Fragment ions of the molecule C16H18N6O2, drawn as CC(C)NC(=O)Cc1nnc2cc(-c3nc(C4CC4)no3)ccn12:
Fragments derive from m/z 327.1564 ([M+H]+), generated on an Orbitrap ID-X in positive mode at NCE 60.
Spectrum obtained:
over 30%: 268.083 [C13H10N5O2+] 218.116 159.043 [C8H5N3O+] 121.040 | 5 to 30%: 240.088 [C12H10N5O+] 228.052 [C10H6N5O2+] 93.045 [C5H5N2+] 66.034 [C4H4N+]
